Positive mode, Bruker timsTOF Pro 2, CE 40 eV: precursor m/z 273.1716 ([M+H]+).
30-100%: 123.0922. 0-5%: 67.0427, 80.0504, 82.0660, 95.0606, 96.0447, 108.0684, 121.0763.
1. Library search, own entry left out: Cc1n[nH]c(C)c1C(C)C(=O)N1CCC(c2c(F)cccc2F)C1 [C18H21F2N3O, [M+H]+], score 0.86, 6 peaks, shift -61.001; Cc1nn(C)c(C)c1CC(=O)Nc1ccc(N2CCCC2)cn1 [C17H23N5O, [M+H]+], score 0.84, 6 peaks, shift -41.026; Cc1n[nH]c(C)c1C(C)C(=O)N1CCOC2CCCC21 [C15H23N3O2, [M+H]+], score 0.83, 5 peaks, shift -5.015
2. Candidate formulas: C7H22ClFN8 (+1.2 ppm), C15H20N4O (+2.2 ppm), C15H28S2 (+4.0 ppm), C9H22F2N4O3 (-6.1 ppm), C8H17FN10 (+7.9 ppm); 10 CHNOPSFCl formulas within 10 ppm
3. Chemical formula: C15H20N4O
4. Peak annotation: 123.0922 C7H11N2+, 121.0763 C7H9N2+, 95.0606 C5H7N2+
5. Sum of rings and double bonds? 8
6. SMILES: c1(N(CC)C(=O)C(C)n2nc(C)cc2C)ccncc1
